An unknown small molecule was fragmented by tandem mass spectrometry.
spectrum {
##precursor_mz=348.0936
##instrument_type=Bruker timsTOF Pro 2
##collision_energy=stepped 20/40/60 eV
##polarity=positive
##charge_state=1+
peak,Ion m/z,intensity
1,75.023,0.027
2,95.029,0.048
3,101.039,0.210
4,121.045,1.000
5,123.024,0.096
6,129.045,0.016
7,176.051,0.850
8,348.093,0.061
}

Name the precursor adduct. [M+H]+
Mass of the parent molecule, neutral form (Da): 347.0852
What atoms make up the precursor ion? C15H15FN5O2S+
Major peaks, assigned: 176.051 C10H7FNO+; 95.029 C6H4F+
Which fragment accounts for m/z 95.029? C6H4F+
Neutral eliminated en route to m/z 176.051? C5H8N4OS
Formula: C15H14FN5O2S
Rings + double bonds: 11
Which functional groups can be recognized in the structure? amide, thioether, benzene ring, aryl fluoride
SMILES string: Cc1nnc(SCc2ncc(-c3cccc(F)c3)o2)n1CC(N)=O
Assigned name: 2-[3-({[5-(3-fluorophenyl)-1,3-oxazol-2-yl]methyl}sulfanyl)-5-methyl-4H-1,2,4-triazol-4-yl]acetamide
